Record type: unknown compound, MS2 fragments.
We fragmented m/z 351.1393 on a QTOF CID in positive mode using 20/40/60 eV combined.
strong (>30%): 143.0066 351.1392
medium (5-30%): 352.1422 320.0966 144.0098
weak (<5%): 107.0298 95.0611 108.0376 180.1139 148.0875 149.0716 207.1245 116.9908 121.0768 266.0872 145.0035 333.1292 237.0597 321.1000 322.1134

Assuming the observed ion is [M+H]+, M is 351.1393 - 1.0073 = 350.1320 Da.
Against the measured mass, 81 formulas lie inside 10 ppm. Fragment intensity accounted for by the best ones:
C13H21F2N4O3P +0.3 ppm, 80%
C17H20ClFN4O +3.0 ppm, 80%
C16H20FN4O2P +3.5 ppm, 80%
C10H22N8O2S2 +3.7 ppm, 79%
Peak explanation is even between C17H20ClFN4O and C13H21F2N4O3P. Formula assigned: C17H20ClFN4O (+3.0 ppm, RDBE 9).
Product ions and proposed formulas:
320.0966 C16H16ClFN3O+, loss of methylamine (CH5N)
143.0066 C7H5ClF+, loss of C10H16N4O
108.0376 C7H5F+, loss of C10H16ClN4O
107.0298 C7H4F+, loss of C10H17ClN4O
The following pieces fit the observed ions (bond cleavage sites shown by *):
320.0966 *C(=O)C1CN(Cc2ccc(Cl)cc2F)CC1c1cnn(C)c1
143.0066 *Cc1ccc(Cl)cc1F
108.0376 *Cc1ccc(*)cc1F
107.0298 *Cc1ccc(*)cc1F
Verdict: CNC(=O)C1CN(Cc2ccc(Cl)cc2F)CC1c1cnn(C)c1 (formula C17H20ClFN4O).
